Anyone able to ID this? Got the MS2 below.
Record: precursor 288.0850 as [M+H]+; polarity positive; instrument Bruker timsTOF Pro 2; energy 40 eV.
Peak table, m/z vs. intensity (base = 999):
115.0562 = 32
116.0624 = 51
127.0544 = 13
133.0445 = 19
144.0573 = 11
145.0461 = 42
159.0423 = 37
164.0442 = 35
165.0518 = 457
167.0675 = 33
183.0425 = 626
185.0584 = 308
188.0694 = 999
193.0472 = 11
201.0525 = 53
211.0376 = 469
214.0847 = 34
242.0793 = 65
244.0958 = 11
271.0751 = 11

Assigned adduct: [M+H]+. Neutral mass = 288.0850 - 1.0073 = 287.0777 Da.
Taking C13H12F3NO3 from the 41 candidates at 10 ppm (+2.8 ppm error, RDBE 7).
Observed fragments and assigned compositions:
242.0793 C12H11F3NO+, loss of formic acid (or H2O + CO) (CH2O2)
214.0847 C11H11F3N+, loss of C2H2O3
211.0376 C11H6F3O+, loss of C2H7NO2
201.0525 C10H8F3O+, loss of C3H5NO2
188.0694 C11H10NO2+, loss of C2H3F3O
185.0584 C10H8F3+, loss of C3H5NO3
183.0425 C10H6F3+, loss of C3H7NO3
159.0423 C8H6F3+, loss of C5H7NO3
116.0624 C9H8+, loss of C4H5F3NO3
Observed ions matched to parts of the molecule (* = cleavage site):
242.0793 *C1CC(=O)N(C)C1c1ccc(C(F)(F)F)cc1
159.0423 *C(*)c1ccc(C(F)(F)F)cc1
Compound: rac-(2R,3R)-1-methyl-5-oxo-2-[4-(trifluoromethyl)phenyl]pyrrolidine-3-carboxylic acid. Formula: C13H12F3NO3. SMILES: CN1C(=O)CC(C(=O)O)C1c1ccc(C(F)(F)F)cc1.
